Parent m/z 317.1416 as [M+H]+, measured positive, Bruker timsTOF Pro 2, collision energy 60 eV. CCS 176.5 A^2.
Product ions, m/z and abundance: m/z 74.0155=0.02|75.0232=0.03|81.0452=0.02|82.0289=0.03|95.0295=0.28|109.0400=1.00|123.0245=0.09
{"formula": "C16H17FN4O2", "smiles": "Cn1cc(C(=O)N2CCN(C(=O)c3cccc(F)c3)CC2)cn1", "name": "1-(3-fluorobenzoyl)-4-(1-methyl-1H-pyrazole-4-carbonyl)piperazine"}
